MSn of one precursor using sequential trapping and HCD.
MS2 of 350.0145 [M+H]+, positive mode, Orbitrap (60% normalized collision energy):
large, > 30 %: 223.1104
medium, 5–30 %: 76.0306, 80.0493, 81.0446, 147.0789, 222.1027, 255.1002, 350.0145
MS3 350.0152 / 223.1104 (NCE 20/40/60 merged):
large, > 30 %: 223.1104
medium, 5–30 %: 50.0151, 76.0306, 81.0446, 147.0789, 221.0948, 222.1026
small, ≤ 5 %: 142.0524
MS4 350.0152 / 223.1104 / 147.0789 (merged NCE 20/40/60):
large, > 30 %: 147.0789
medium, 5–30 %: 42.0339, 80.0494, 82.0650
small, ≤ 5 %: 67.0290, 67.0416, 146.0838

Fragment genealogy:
C14H13IN3+, minus I gives C14H13N3+, minus C6H4 gives C8H9N3+
- Chemical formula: C14H12IN3
- Best-matching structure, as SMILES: Cc1cc(C)n2nc(-c3ccc(I)cc3)cc2n1
